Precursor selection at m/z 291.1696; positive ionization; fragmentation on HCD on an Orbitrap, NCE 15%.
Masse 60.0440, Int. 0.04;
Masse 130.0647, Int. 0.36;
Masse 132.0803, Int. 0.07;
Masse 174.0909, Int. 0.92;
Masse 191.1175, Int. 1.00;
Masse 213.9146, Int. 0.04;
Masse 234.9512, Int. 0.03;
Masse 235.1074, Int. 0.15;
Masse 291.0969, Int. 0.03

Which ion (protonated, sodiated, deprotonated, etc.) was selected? [M+H]+
Formulas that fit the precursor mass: C11H23ClN6O (+0.5 ppm), C11H22F4N2O2 (+2.0 ppm), C16H22N2O3 (-2.5 ppm), C9H22N8OS (-4.8 ppm); 8 CHNOPSFCl formulas within 5 ppm
From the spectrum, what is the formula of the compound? C16H22N2O3
Key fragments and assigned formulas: 235.1074 C12H15N2O3+; 191.1175 C11H15N2O+; 174.0909 C11H12NO+; 132.0803 C9H10N+; 130.0647 C9H8N+; 60.0440 C2H6NO+
Losses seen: C4H8 (butene) to 235.1074, C5H8O2 (a Boc group, as isobutene + CO2) to 191.1175
What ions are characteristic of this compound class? 130.0647 = indolylmethyl (quinolinium)
Does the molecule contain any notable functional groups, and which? alcohol; carbamate; benzene ring; indole
In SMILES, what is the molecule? c12ccccc1c(CC(CO)NC(=O)OC(C)(C)C)c[nH]2
Any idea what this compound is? Boc-d-tryptophanol
